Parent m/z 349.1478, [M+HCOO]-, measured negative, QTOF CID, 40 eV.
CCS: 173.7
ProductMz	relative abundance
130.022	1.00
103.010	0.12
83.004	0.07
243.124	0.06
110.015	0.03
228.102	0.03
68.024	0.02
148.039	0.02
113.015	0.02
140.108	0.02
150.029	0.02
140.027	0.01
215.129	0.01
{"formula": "C13H19F3N4O", "smiles": "CC1(C)C(C(=O)NCC(n2cncn2)C(F)(F)F)C1(C)C", "name": "2,2,3,3-tetramethyl-N-[3,3,3-trifluoro-2-(1H-1,2,4-triazol-1-yl)propyl]cyclopropane-1-carboxamide"}
